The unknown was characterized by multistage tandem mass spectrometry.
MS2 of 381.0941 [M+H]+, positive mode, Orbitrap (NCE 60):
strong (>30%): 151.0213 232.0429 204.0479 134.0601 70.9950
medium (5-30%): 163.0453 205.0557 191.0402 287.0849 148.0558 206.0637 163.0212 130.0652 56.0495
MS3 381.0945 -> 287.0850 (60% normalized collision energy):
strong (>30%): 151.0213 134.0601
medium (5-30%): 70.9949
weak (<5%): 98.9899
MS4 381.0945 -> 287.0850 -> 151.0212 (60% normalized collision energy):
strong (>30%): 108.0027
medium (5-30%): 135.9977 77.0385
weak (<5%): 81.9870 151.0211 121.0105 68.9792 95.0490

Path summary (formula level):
C17H21N2O4S2+ -(C2H6O2S)-> C15H15N2O2S+
Formula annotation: C17H20N2O4S2. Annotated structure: COc1cccc(-c2nc(C)c(C(=O)NC(CCSC)C(=O)O)s2)c1. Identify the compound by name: (2S)-2-[[2-(3-methoxyphenyl)-4-methyl-1,3-thiazole-5-carbonyl]amino]-4-methylsulfanylbutanoic acid.
